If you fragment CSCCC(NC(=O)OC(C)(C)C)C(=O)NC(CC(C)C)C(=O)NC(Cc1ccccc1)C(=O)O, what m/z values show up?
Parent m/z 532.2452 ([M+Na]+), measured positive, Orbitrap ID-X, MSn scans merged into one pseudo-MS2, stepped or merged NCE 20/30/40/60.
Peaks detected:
masses = [126.035,154.084,164.068,172.040,188.068,267.114,285.125,432.193,476.185,532.246];
heights = [230,99,38,389,637,69,626,1000,117,147];
annotation = ["C4H9NNaS+","C6H13NNaO2+","C7H11NNaO2+","C5H11NNaO2S+","C9H11NNaO2+","C11H20N2NaO2S+","","C20H31N3NaO4S+","","C25H39N3NaO6S+"]
